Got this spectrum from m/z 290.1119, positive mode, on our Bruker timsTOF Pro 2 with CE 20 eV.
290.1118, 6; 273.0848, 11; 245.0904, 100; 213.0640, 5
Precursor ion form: [M+H]+
Possible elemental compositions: C15H16FN3S (-0.9 ppm), C7H20FN5O2S2 (+1.3 ppm), C12H14F3N3O2 (+2.8 ppm), C10H11N9O2 (+3.6 ppm); 28 CHNOPSFCl formulas within 10 ppm
Neutral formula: C12H14F3N3O2
Annotate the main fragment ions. 273.0848 C12H12F3N2O2+, 245.0904 C11H12F3N2O+, 213.0640 C10H8F3N2+
Annotation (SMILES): COC1CC(C(N)=O)N(c2cc(C(F)(F)F)ccn2)C1
